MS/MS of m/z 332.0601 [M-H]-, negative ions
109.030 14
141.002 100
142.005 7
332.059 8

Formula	C16H15NO5S
Precursor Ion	C16H14NO5S-
Groups	ester, amide, methoxy, benzene ring, thiophene
Smiles	COC(=O)c1ccc(C(=O)NCC2COc3ccccc3O2)s1
Name	methyl 5-{[(2,3-dihydro-1,4-benzodioxin-2-yl)methyl]carbamoyl}thiophene-2-carboxylate
Instrument	Bruker timsTOF Pro 2
Collision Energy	20/40/60 eV combined
Ccs	182.1
